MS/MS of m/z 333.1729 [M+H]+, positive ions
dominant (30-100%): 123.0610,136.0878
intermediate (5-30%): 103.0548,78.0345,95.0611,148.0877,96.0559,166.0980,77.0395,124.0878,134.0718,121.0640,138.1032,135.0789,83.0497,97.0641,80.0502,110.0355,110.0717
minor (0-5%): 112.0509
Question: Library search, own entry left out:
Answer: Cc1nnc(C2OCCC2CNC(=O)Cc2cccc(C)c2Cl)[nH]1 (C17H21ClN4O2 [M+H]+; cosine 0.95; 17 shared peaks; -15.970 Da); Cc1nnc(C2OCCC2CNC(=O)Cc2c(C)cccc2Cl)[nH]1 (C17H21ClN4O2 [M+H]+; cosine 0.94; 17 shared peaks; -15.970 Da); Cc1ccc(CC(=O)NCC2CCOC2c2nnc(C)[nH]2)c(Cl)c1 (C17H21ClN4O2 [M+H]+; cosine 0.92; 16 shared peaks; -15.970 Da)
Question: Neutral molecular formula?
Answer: C17H21FN4O2
Question: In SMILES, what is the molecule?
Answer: Cc1ccc(F)c(CC(=O)NCC2CCOC2c2nnc(C)[nH]2)c1
Question: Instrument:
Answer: Bruker timsTOF Pro 2
Question: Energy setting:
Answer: 60 eV
Question: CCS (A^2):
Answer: 177.8
